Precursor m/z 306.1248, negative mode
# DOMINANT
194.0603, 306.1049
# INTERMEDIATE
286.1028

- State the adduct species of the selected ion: [M-H]-
- Formulas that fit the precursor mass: C18H17N3O2 (0.0 ppm), C9H19FN7O2P (-0.4 ppm), C10H18F5N3O2 (+0.5 ppm), C13H20F3N3S (-3.0 ppm); 16 CHNOPSFCl formulas within 5 ppm
- Molecular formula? C18H17N3O2
- Give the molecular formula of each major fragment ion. 194.0603 C13H8NO-
- Any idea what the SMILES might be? CNC(=O)CCNC(=O)c1ccccc1-c1ccccc1C#N
- MS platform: Orbitrap ID-X
- Energy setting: NCE 20%
